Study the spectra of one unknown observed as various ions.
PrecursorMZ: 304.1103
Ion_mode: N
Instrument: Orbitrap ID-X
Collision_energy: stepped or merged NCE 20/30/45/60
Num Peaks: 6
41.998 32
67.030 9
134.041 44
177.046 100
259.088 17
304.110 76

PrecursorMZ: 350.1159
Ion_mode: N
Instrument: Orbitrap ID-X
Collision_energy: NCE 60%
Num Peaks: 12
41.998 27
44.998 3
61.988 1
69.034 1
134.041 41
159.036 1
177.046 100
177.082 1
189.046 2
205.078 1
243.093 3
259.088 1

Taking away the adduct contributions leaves 305.1176 from 304.1103 as [M-H]-, 305.1177 from 350.1159 as [M+HCOO]-.
{"formula": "C15H16FN3O3", "fragments": "from the [M+HCOO]- precursor, 134.041 C8H5FN-, 41.998 CNO-", "smiles": "NC(=O)C1(O)CCN(C(=O)c2cc3c(F)cccc3[nH]2)CC1"}
